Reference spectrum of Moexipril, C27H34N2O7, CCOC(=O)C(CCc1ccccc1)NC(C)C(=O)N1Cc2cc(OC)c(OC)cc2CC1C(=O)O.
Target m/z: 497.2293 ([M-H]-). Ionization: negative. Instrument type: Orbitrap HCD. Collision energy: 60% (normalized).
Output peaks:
ProductMz | norm. int. | Annotation
176.0713 | 100 | C10H10NO2-
161.0479 | 43 | C9H7NO2-
91.0551 | 24 | C7H7-
174.0558 | 13 | C10H8NO2-
130.0660 | 8 | C9H8N-
162.0557 | 6 | C9H8NO2-
218.0819 | 5 | C12H12NO3-
175.0635 | 5 | C10H9NO2-
